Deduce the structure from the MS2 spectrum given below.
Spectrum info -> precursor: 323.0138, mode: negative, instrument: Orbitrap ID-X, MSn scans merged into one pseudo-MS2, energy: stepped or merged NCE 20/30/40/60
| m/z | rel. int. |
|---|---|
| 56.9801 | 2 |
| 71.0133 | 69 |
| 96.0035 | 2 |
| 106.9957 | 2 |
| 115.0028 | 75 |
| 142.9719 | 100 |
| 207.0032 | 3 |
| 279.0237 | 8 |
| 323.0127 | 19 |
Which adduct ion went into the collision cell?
[M-H]-
Neutral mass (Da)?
324.0223
Note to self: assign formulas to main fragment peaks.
279.0237 C14H12ClO2S-; 142.9719 C6H4ClS-; 71.0133 C3H3O2-
Peak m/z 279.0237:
C14H12ClO2S-
Q: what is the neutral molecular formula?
C15H13ClO4S
Anyone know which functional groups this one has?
carboxylic acid; lactone; thioether; benzene ring; aryl chloride
SMILES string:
O=C1OC2C3CC(C2Sc2ccc(Cl)cc2)C(C(=O)O)C13
